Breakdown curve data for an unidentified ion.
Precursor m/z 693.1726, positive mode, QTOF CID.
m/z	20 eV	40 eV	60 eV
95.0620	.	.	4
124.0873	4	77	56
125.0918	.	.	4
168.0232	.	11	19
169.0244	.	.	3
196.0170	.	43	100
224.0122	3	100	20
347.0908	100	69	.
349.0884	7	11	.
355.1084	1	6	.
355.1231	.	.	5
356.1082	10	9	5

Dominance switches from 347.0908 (C16H16ClN4O3+) to 196.0170 (C9H7ClNO2+) across the collision energy range.
1. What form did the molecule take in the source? [2M+H]+
2. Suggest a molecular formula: C16H15ClN4O3
3. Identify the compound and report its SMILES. C1Oc2ccc(Cl)cc2N(CC(=O)N2CCc3cn[nH]c3C2)C1=O
